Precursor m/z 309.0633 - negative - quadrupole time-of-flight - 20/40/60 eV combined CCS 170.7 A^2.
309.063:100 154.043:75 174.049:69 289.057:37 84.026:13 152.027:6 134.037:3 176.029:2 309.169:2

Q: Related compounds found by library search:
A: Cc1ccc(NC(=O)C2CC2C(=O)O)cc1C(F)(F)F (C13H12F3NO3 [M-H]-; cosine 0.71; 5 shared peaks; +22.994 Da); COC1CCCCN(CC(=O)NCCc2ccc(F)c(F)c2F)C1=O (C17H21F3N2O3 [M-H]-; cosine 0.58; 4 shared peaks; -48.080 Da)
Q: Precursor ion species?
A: [M-H]-
Q: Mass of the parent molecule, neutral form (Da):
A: 310.0700
Q: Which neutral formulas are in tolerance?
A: C9H15ClF4N2O3 (-0.5 ppm), C13H12F2N4OS (+1.9 ppm), C9H17F3O6S (+2.5 ppm); 64 CHNOPSFCl formulas within 10 ppm
Q: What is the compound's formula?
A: C13H12F2N4OS
Q: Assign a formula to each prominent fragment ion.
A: 289.057 C13H10FN4OS-
Q: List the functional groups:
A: urea, benzene ring, pyrrolidine
Q: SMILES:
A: O=C(Nc1nc(-c2ccccc2)ns1)N1CCC(F)(F)C1
